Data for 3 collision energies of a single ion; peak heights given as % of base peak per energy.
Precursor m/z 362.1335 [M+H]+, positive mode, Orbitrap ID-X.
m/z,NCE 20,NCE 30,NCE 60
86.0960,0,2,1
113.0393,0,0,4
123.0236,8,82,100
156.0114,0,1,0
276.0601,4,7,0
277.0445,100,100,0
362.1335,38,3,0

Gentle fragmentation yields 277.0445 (C13H10FN2O2S+) as the main ion, while stronger fragmentation makes 123.0236 (C7H4FO+) the main ion.
{"fragments": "277.0445 C13H10FN2O2S+, 123.0236 C7H4FO+", "formula": "C18H20FN3O2S", "smiles": "O=C(CCc1csc(NC(=O)c2ccc(F)cc2)n1)NC1CCCC1"}
